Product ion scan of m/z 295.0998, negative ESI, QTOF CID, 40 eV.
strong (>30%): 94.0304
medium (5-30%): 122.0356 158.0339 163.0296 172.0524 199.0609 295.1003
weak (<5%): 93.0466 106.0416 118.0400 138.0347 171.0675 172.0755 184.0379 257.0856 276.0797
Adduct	[M-H]-
Neutral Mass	296.1073
Precursor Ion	C16H12FN4O-
Fragments	199.0609 C10H7N4O-; 184.0379 C9H4N4O-; 172.0524 C9H6N3O-; 171.0675 C9H7N4-; 122.0356 C5H4N3O-; 106.0416 C5H4N3-
Formula	C16H13FN4O
Rdbe	12
Groups	amide, benzene ring, pyridine, pyrazole, aryl fluoride
Smiles	Cc1cc(NC(=O)c2ccc(F)cc2)n(-c2ccccn2)n1
Name	4-fluoro-N-[3-methyl-1-(pyridin-2-yl)-1H-pyrazol-5-yl]benzamide
